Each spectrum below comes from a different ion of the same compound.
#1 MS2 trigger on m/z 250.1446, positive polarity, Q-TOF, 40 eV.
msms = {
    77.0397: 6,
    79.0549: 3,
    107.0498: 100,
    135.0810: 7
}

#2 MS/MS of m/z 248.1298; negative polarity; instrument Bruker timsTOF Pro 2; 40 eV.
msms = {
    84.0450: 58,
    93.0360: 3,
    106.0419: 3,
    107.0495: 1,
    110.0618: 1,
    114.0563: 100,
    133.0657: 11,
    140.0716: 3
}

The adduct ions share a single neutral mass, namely 249.1373 from 250.1446 as [M+H]+; 249.1371 from 248.1298 as [M-H]-.
Question: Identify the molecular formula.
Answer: C14H19NO3
Question: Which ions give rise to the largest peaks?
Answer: from the [M-H]- precursor, 133.0657 C9H9O-, 114.0563 C5H8NO2-, 84.0450 C4H6NO-
Question: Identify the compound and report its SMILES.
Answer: CC(Cc1ccc(O)cc1)NC(=O)C1CCOC1
